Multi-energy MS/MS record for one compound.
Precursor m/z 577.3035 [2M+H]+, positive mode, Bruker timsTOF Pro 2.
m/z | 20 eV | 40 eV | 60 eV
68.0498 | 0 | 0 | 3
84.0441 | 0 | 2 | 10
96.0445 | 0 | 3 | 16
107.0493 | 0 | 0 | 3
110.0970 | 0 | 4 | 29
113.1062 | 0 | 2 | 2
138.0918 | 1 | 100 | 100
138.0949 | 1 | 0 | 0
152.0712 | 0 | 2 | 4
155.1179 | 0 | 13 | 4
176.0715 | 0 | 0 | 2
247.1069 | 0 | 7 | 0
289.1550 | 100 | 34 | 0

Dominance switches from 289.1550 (C16H21N2O3+) to 138.0918 (C8H12NO+) across the collision energy range.
Top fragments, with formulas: 289.1550 C16H21N2O3+, 155.1179 C8H15N2O+, 138.0918 C8H12NO+, 110.0970 C7H12N+, 96.0445 C5H6NO+
So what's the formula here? C16H20N2O3
Deduced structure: CC1CC1N1CC(NC(=O)Cc2ccccc2O)CC1=O
Name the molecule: 2-(2-hydroxyphenyl)-N-[1-(2-methylcyclopropyl)-5-oxopyrrolidin-3-yl]acetamide
